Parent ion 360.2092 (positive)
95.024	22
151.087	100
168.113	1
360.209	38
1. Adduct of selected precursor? [M+H]+
2. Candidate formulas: C15H29F4N3S (+0.3 ppm), C13H26FN9S (+0.9 ppm), C20H26FN3O2 (+2.8 ppm), C10H24F3N9O2 (+3.9 ppm); 41 CHNOPSFCl formulas within 10 ppm
3. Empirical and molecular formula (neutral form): C20H26FN3O2
4. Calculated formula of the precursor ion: C20H27FN3O2+
5. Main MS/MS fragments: 151.087 C8H11N2O+; 95.024 C4H3N2O+
6. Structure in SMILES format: O1CCC(CNC(=O)c2cnn(C(C)(C)C)c2)(c2ccc(F)cc2)CC1
7. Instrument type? Bruker timsTOF Pro 2
8. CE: 20 eV
9. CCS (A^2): 191.4
